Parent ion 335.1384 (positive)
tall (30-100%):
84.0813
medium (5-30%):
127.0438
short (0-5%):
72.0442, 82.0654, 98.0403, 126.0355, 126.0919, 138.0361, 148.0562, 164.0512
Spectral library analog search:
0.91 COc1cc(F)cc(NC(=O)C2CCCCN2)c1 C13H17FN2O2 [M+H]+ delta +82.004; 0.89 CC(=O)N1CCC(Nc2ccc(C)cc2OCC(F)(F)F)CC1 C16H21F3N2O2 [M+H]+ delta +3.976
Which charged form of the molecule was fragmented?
[M+H]+
Molecular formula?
C15H18F4N2O2
Substructure-indicative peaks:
84.0813 = tetrahydropyridinium (piperidine type)
Deduced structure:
CC(=O)N1CCC(Nc2cc(F)ccc2OCC(F)(F)F)CC1
Name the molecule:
1-(4-{[5-fluoro-2-(2,2,2-trifluoroethoxy)phenyl]amino}piperidin-1-yl)ethan-1-one
Instrument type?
Bruker timsTOF Pro 2
Energy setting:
60 eV
CCS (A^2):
170.9
